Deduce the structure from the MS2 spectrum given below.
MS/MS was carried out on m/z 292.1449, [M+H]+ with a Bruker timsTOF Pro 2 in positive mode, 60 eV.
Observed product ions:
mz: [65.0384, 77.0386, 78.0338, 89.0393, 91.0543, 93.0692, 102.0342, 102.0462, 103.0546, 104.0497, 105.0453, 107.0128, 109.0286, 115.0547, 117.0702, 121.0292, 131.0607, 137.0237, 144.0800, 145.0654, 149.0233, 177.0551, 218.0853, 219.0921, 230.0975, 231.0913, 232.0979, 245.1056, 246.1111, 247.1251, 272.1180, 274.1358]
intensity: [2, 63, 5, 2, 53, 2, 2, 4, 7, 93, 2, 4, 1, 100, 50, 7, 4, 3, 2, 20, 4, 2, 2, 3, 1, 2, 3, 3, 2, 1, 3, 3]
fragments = 115.0547 C9H7+; 104.0497 C7H6N+; 77.0386 C6H5+
diagnostic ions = 91.0543 = benzyl/tropylium; 77.0386 = phenyl
formula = C18H17N3O
rdbe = 12
groups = amide, benzene ring, pyrazole
name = N-(4-methyl-1H-indazol-7-yl)-2,3-dihydro-1H-indene-5-carboxamide
smiles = c12cn[nH]c1c(NC(=O)c1ccc3c(c1)CCC3)ccc2C
